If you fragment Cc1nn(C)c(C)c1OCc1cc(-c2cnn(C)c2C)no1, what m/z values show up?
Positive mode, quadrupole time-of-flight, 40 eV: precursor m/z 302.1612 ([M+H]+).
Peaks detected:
above 30% of base peak: 148.0873 134.0718
5-30%: 177.0901 176.0824 162.0667 133.0636 127.0872 125.0716 122.0726 121.0766 107.0609 97.0764 96.0688 80.0505
below 5%: 126.0791 109.0765
